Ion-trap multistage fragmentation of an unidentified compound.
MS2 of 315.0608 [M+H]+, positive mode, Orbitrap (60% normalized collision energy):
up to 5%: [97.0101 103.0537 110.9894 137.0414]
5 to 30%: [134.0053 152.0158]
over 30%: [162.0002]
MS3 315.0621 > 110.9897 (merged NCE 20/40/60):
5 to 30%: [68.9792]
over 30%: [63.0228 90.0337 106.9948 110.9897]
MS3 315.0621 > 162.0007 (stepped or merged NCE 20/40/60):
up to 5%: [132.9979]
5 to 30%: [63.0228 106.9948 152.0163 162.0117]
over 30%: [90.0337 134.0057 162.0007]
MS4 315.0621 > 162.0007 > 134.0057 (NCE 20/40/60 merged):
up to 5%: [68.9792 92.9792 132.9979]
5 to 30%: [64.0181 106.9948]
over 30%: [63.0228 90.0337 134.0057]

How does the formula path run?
C16H15N2OS2+ -(C8H11NS)-> C8H4NOS+ -(CO)-> C7H4NS+
Question: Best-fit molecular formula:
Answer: C16H14N2OS2
Question: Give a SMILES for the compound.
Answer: O=C(c1ccc2ncsc2c1)N1CCC(c2ccsc2)C1
